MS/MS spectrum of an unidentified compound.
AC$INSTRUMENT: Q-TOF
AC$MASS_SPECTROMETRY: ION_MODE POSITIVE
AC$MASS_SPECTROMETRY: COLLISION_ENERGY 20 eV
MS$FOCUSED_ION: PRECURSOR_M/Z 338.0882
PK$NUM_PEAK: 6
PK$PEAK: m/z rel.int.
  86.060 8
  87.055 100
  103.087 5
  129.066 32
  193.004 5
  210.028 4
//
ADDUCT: [M+H]+
NEUTRAL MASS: 337.0805
PRECURSOR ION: C13H16ClF3N3O2+
FRAGMENTS: 193.004 C8H5ClF3+, 129.066 C5H9N2O2+, 103.087 C4H11N2O+, 87.055 C3H7N2O+, 86.060 C4H8NO+
FORMULA: C13H15ClF3N3O2
RDBE: 6
GROUPS: amide, urea, benzene ring, trifluoromethyl, aryl chloride
SMILES: CC(=O)NCCNC(=O)NC(c1ccc(Cl)cc1)C(F)(F)F
